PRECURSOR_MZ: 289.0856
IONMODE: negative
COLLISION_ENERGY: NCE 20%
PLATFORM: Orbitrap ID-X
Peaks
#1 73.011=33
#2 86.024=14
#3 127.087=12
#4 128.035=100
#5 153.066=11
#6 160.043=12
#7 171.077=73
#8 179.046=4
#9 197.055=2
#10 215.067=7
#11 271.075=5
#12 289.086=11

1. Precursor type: [M-H]-
2. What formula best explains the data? C11H18N2O5S
3. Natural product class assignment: Amino acids and Peptides; Small peptides; Dipeptides
4. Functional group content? carboxylic acid; amide; primary amine; thioether
5. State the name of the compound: gamma-Glutamyl-S-allylcysteine
6. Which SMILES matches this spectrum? C=CCSCC(NC(=O)CCC(N)C(=O)O)C(=O)O
